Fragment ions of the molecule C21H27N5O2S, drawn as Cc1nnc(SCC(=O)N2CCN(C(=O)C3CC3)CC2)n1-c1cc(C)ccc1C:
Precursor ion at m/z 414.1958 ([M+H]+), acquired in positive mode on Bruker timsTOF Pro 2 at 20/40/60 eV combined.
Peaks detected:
{"masses": [69.0447, 232.0911, 260.0859, 262.0827, 414.1965],
 "heights": [7, 6, 100, 6, 44],
 "annotation": ["", "C12H14N3S+", "C13H14N3OS+", "", "C21H28N5O2S+"]}
